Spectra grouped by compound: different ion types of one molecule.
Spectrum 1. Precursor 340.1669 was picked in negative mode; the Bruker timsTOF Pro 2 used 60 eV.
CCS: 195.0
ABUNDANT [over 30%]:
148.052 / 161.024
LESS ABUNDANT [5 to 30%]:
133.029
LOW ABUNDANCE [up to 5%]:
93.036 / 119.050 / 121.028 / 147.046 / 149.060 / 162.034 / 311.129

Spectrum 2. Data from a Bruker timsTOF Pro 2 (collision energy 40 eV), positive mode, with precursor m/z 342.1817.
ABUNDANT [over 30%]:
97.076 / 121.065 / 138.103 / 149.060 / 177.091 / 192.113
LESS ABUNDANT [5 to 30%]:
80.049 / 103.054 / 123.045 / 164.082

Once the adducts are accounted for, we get 341.1742 from 340.1669 as [M-H]-, 341.1744 from 342.1817 as [M+H]+.
{"formula": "C19H23N3O3", "fragments": "from the [M+H]+ precursor, 192.113 C10H14N3O+, 177.091 C11H13O2+, 149.060 C9H9O2+, 138.103 C7H12N3+, 121.065 C8H9O+", "smiles": "CCOc1ccc2c(c1)CC(C(=O)Nc1cn(C)nc1C1CC1)CO2"}
